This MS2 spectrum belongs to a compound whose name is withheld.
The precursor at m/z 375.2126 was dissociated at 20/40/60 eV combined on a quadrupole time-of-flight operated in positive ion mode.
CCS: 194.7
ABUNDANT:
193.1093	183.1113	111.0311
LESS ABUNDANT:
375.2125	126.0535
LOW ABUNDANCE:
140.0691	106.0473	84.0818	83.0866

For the [M+H]+ case the neutral comes to 375.2126 - 1.0073 = 374.2053 Da.
formula_candidates=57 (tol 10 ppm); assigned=C16H25F3N6O; error=+3.0 ppm; rdbe=6
Proposed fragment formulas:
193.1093 C9H13N4O+, loss of C7H13F3N2
183.1113 C7H14F3N2+, loss of C9H12N4O
126.0535 C4H7F3N+, loss of C12H19N5O
111.0311 C3H3N4O+, loss of C13H23F3N2
106.0473 C4H6F2N+, loss of C12H20FN5O
Substructure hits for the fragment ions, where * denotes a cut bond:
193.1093 *C(=O)Nc1ncn(C2CCCCC2)n1
183.1113 *N1CCN(CC(F)(F)F)C(C)C1
111.0311 *C(=O)Nc1ncn(*)n1
Match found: C16H25F3N6O / CC1CN(C(=O)Nc2ncn(C3CCCCC3)n2)CCN1CC(F)(F)F
